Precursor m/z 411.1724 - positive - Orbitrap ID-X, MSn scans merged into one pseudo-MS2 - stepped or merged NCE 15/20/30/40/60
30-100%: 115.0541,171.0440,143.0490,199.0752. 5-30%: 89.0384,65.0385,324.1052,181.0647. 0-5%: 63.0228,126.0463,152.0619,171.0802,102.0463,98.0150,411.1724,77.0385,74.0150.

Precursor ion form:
[M+H]+
Based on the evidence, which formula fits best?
C23H26N2O3S
Key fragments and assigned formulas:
324.1052 C19H18NO2S+; 199.0752 C13H11O2+; 171.0440 C11H7O2+; 143.0490 C10H7O+; 115.0541 C9H7+
Substructures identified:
amide; tertiary amine; benzene ring; morpholine; thiophene
Translate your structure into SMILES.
CCOc1ccc2ccccc2c1C(=O)NCC(c1cccs1)N1CCOCC1
